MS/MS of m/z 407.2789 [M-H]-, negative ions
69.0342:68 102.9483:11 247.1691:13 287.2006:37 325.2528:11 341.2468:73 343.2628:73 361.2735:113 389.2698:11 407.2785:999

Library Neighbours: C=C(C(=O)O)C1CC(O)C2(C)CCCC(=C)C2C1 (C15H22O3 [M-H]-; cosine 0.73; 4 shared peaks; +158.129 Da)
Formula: C24H40O5
Fragments: 361.2735 C23H37O3-; 343.2628 C23H35O2-; 341.2468 C23H33O2-; 287.2006 C19H27O2-; 69.0342 C4H5O-
Rdbe: 5
Class: Steroids and steroid derivatives / Bile acids, alcohols and derivatives
Np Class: Terpenoids; Steroids
Smiles: CC(CCC(=O)O)C1CCC2C3C(O)CC4CC(O)CCC4(C)C3CC(O)C12C
Reported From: Homo sapiens, Caenorhabditis elegans
Instrument: Orbitrap ID-X
Collision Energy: NCE 20/60 merged
